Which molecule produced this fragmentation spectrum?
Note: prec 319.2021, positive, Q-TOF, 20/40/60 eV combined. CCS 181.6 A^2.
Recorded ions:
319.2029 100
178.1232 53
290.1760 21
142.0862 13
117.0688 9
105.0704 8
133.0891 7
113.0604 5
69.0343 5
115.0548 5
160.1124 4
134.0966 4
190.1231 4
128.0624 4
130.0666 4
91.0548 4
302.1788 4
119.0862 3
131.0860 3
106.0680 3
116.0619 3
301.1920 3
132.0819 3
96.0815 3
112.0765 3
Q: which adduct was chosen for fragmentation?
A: [M+H]+
Q: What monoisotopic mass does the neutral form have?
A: 318.1943
Q: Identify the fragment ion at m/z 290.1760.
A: C17H24NO3+
Q: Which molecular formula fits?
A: C18H26N2O3
Q: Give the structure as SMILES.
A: Cc1ccccc1C1CN(C(=O)C(CN)C2CCOC2)CCO1
